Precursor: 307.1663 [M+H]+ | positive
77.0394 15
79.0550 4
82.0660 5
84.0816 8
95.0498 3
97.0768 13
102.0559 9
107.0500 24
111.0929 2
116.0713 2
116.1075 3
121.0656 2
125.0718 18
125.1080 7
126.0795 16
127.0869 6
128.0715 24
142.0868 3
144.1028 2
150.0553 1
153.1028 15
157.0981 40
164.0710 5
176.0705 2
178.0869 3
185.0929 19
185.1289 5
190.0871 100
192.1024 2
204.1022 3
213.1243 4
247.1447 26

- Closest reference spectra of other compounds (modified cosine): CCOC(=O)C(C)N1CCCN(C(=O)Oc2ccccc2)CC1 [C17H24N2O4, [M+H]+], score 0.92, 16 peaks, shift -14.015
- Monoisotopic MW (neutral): 306.1580
- Formula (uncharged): C16H22N2O4
- Product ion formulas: 247.1447 C14H19N2O2+, 190.0871 C11H12NO2+, 185.0929 C8H13N2O3+, 157.0981 C7H13N2O2+, 128.0715 C6H10NO2+, 126.0795 C6H10N2O+, 125.0718 C6H9N2O+, 107.0500 C7H7O+
- Any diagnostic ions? 77.0394 = phenyl
- Proposed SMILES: COC(=O)C(C)N1CCCN(C(=O)Oc2ccccc2)CC1
- Which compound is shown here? phenyl 4-(1-methoxy-1-oxopropan-2-yl)-1,4-diazepane-1-carboxylate
- Which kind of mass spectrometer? Bruker timsTOF Pro 2
- Which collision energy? 40 eV
- CCS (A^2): 172.1
